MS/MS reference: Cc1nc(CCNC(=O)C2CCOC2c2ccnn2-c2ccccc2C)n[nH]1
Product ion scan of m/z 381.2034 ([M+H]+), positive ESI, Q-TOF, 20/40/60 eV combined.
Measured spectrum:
{"mz": [110.072, 127.099, 153.078, 169.079, 170.086, 183.092, 199.124, 211.123, 223.120, 229.134, 255.113, 381.204], "abundance": [67, 7, 66, 9, 4, 8, 10, 5, 7, 100, 4, 49]}
Ion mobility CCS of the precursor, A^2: 187.9
